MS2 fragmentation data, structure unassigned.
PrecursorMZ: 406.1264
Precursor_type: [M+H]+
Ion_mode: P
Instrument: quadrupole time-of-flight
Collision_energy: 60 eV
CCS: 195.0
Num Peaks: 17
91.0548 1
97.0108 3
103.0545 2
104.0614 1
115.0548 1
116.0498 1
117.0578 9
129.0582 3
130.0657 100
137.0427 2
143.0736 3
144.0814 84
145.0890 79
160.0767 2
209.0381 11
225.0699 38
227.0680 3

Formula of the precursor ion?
C19H24N3O3S2+
Note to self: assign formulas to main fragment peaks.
209.0381 C9H9N2O2S+; 145.0890 C10H11N+; 144.0814 C10H10N+; 130.0657 C9H8N+
Molecular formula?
C19H23N3O3S2
How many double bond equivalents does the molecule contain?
10
Structural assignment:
CC1Cc2cc(S(N)(=O)=O)ccc2N1CC(=O)N1CCCC1c1cccs1
